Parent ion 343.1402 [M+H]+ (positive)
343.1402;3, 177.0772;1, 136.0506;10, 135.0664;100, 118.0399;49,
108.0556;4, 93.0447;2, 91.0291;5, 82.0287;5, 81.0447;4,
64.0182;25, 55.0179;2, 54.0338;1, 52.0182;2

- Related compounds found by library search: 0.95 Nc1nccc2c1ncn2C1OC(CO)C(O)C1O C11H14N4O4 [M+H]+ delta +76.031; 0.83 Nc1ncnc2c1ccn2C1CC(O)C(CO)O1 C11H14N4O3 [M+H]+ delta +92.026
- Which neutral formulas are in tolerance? C17H18N4O4 (+0.3 ppm), C15H20F2N4OS (+1.0 ppm), C11H27N4O2PS2 (+4.7 ppm); 34 CHNOPSFCl formulas within 5 ppm
- Composition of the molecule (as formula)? C17H18N4O4
- Main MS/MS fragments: 135.0664 C6H7N4+, 118.0399 C6H4N3+
- Class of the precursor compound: Nucleosides, nucleotides, and analogues / Pyrrolopyrimidine nucleosides and nucleotides
- What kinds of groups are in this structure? alcohol; benzene ring; pyrimidine
- Elucidated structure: Nc1ncnc2c1ccn2C1OC(C(O)c2ccccc2)C(O)C1O
- Instrument: Orbitrap ID-X, MSn scans merged into one pseudo-MS2
- Collision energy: merged NCE 20/30/40/60
